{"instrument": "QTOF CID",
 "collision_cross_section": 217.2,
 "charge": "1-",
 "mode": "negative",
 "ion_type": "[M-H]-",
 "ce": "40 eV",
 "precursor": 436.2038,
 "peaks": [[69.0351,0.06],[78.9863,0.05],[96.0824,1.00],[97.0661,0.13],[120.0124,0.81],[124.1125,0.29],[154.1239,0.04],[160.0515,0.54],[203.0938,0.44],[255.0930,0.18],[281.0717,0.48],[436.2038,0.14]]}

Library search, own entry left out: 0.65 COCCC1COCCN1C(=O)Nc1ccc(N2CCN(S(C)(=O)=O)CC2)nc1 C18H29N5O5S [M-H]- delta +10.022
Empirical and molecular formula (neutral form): C20H31N5O4S
Which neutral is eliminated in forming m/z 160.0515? C12H24N2O3S
Double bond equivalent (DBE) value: 8
Name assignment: 6-cyclobutyl-N-[6-(4-methanesulfonylpiperazin-1-yl)pyridin-3-yl]-1,4-oxazepane-4-carboxamide
Please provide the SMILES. CS(=O)(=O)N1CCN(c2ccc(NC(=O)N3CCOCC(C4CCC4)C3)cn2)CC1
